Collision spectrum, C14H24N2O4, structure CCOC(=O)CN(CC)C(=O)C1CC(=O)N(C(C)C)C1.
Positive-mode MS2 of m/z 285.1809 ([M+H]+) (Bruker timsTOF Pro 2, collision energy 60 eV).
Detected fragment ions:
{"mz_array": [70.0651, 72.0809, 84.0448, 84.0811, 104.0709, 112.0403, 132.1028, 140.0707], "intensity_array": [5, 25, 100, 5, 8, 6, 6, 6], "assignment": ["C4H8N+", "C4H10N+", "C4H6NO+", "C5H10N+", "C4H10NO2+", "C5H6NO2+", "C6H14NO2+", "C7H10NO2+"]}
